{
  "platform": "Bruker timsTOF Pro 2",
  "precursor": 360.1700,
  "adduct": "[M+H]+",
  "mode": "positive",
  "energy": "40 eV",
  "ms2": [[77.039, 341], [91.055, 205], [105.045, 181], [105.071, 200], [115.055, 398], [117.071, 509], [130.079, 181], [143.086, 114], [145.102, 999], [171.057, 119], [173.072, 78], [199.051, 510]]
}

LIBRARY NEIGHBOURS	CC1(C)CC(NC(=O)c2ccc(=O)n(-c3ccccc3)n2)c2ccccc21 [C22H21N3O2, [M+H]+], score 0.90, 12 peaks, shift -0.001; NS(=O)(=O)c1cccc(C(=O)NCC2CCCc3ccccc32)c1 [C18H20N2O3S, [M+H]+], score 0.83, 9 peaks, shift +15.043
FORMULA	C22H21N3O2
DIAGNOSTIC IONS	91.055 = benzyl/tropylium; 77.039 = phenyl
SMILES	CCC1Cc2ccccc2CN1C(=O)c1ccc(=O)n(-c2ccccc2)n1
